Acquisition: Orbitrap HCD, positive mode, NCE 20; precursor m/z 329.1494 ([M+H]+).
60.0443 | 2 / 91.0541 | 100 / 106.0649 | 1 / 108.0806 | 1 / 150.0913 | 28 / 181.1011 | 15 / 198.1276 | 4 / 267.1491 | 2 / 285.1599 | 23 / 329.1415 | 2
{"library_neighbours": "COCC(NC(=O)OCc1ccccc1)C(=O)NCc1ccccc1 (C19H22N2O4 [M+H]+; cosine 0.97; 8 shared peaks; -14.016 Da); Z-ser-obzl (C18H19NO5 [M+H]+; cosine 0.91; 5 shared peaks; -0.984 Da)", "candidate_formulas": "C18H20N2O4 (-0.6 ppm), C14H24F3O3P (+1.9 ppm), C13H21ClN6O2 (+2.0 ppm), C8H22Cl2N10 (+4.7 ppm); 26 CHNOPSFCl formulas within 5 ppm", "formula": "C18H20N2O4", "diagnostic_ions": "91.0541 = benzyl/tropylium", "rdbe": "10", "smiles": "O=C(NC(CO)C(=O)NCc1ccccc1)OCc1ccccc1"}
